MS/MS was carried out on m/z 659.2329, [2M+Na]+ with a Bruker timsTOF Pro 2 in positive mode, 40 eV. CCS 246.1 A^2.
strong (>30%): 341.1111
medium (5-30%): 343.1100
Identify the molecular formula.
C14H20F2N2O2S
